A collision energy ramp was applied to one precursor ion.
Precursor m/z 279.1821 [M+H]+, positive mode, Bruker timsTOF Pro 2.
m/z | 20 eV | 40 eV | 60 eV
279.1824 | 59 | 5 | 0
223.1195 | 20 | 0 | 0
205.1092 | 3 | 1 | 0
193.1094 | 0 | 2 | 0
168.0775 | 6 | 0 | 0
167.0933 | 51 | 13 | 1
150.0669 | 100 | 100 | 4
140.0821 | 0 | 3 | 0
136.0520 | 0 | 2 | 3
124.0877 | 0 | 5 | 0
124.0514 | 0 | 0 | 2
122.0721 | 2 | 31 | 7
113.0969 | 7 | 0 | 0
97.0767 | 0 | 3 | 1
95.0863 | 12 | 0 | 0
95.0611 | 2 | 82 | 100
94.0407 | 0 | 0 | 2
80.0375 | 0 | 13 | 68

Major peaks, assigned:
223.1195 C10H15N4O2+; 167.0933 C7H11N4O+; 150.0669 C7H8N3O+; 122.0721 C6H8N3+; 95.0863 C7H11+; 80.0375 C4H4N2+
Formula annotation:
C14H22N4O2
What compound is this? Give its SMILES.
CN(C)c1cnc(C(=O)NC2CCOC(C)(C)C2)cn1
